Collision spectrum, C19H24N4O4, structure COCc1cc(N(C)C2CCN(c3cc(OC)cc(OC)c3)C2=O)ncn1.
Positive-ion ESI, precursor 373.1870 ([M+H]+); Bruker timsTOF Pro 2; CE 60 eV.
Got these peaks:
+++ [>30%]	107.061 [C6H7N2+], 138.068 [C6H8N3O+], 166.087 [C9H12NO2+]
++ [5-30%]	68.050 [C4H6N+], 122.037, 151.063, 161.090, 176.074, 178.094, 180.114 [C9H14N3O+], 192.108
CCS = 199.3
